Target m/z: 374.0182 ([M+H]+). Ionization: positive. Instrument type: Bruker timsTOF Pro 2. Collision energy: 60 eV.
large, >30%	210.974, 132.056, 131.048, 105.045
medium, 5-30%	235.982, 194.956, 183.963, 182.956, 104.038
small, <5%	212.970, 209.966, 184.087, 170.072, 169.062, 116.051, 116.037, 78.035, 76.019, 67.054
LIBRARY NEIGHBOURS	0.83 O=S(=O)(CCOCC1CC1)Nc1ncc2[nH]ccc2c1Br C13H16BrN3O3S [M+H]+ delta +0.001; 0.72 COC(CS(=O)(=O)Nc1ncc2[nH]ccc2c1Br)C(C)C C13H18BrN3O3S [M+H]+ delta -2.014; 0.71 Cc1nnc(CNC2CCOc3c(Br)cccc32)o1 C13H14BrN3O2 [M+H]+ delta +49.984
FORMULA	C13H16BrN3O3S
FRAGMENTS	194.956 C7H4BrN2+; 132.056 C7H6N3+
GROUPS	methoxy, sulfonamide, pyridine, aryl bromide
SMILES	COC(CS(=O)(=O)Nc1ncc2[nH]ccc2c1Br)C1CC1
